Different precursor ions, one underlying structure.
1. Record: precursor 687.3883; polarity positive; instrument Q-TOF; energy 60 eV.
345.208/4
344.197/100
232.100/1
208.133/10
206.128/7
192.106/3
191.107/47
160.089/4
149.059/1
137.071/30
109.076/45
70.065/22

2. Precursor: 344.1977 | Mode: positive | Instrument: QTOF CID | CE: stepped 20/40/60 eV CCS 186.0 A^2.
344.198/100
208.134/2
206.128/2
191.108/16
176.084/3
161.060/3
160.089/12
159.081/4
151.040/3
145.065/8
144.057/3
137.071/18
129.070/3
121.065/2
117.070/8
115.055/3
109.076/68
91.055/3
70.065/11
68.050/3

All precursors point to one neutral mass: 343.1905 from 687.3883 as [2M+H]+, 343.1904 from 344.1977 as [M+H]+.
Proposed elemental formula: C19H25N3O3
Annotate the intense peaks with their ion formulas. from the [M+H]+ precursor, 191.108 C12H15O2+, 160.089 C9H10N3+, 137.071 C7H9N2O+, 109.076 C6H9N2+, 70.065 C4H8N+
Candidate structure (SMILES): COc1ccc(C2CCCN2C(=O)Cc2c(C)n[nH]c2C)cc1OC
Name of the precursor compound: 1-[2-(3,4-dimethoxyphenyl)pyrrolidin-1-yl]-2-(3,5-dimethyl-1H-pyrazol-4-yl)ethan-1-one
